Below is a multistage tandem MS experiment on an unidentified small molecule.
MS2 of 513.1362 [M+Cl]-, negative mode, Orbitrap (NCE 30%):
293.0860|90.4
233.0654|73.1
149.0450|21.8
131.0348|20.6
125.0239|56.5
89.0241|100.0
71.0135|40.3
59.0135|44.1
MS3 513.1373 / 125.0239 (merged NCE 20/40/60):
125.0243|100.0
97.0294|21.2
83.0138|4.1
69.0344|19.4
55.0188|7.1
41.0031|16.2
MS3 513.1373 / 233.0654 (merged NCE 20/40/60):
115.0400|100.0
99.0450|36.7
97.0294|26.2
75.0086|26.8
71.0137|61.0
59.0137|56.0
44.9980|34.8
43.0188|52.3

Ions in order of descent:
C20H30ClO13-, minus C14H25ClO10 gives C6H5O3-
C20H30ClO13-, minus C11H17ClO6 gives C9H13O7-
- Neutral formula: C20H30O13
- Chemical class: Organooxygen compounds / Carbohydrates and carbohydrate conjugates
- Please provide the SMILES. COc1cc(OC2OC(COC3OCC(O)C(O)C3O)C(O)C(O)C2O)cc(OC)c1OC
